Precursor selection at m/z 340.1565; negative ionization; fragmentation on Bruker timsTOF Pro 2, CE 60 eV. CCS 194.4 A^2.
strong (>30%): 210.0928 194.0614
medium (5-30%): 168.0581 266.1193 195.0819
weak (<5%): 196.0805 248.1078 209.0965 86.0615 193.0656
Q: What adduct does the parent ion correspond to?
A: [M-H]-
Q: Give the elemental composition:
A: C20H23NO4
Q: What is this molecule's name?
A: 2-[(1-{2'-methoxy-[1,1'-biphenyl]-4-yl}ethyl)carbamoyl]-2,2-dimethylacetic acid
Q: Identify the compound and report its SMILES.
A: c1cccc(OC)c1-c1ccc(C(C)NC(=O)C(C)(C)C(=O)O)cc1
